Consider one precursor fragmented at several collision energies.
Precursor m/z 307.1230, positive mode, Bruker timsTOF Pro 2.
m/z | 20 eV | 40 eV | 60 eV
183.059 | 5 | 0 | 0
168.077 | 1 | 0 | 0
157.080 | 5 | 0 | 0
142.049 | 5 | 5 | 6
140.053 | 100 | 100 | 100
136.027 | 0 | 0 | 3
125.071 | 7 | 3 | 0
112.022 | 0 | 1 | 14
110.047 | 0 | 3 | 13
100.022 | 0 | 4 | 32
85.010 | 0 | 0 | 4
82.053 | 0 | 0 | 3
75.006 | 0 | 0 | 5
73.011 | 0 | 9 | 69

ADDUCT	[M+H]+
FRAGMENTS	140.053 C7H10NS+; 110.047 C5H6N2O+; 100.022 C4H6NS+
FORMULA	C14H18N4O2S
SMILES	COc1ncccc1NC(=O)NC(C)(C)c1ncc(C)s1
